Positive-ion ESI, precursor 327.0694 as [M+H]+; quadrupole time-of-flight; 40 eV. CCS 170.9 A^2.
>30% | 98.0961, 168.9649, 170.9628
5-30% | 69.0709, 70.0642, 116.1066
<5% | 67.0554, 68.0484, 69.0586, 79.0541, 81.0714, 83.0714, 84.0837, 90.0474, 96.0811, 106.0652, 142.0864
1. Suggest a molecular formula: C14H19BrN2O2
2. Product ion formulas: 168.9649 C7H6Br+; 116.1066 C6H14NO+; 98.0961 C6H12N+
3. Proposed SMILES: CC(O)C1CCN(C(=O)NCc2ccc(Br)cc2)C1
